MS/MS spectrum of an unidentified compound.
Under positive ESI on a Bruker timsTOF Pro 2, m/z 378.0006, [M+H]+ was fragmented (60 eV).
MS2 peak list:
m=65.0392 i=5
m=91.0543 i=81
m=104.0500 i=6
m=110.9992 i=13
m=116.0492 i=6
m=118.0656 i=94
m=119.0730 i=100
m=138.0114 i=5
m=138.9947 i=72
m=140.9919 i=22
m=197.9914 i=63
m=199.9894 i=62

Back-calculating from [M+H]+, 378.0006 - 1.0073 yields a neutral mass of 376.9933 Da.
The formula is C16H13BrClN3O (+0.7 ppm, RDBE 11).
Fragment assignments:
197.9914 C8H9BrN+, loss of C8H5ClN2O
119.0730 C8H9N+, loss of C8H5BrClN2O
118.0656 C8H8N+, loss of C8H6BrClN2O
110.9992 C6H4Cl+, loss of C10H10BrN3O
91.0543 C7H7+, loss of C9H7BrClN3O
Result: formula C16H13BrClN3O, SMILES Cc1ccc(NCc2nnc(-c3ccccc3Cl)o2)c(Br)c1
